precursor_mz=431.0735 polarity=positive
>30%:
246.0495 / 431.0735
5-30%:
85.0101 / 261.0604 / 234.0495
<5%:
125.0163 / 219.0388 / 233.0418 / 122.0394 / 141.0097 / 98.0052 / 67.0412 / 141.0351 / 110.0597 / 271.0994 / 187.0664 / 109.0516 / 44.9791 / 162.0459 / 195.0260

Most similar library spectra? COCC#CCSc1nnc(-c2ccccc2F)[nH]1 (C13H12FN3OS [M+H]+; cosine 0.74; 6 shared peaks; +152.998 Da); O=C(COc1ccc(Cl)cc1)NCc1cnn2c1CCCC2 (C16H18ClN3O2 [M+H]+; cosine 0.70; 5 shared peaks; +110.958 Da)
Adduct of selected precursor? [M+H]+
Chemical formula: C20H16ClFN4O2S
Structure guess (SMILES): O=C(COc1ccc(Cl)cc1)NCCc1csc2nc(-c3ccc(F)cc3)nn12
Instrument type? Orbitrap ID-X
Collision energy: NCE 20/45/60 merged
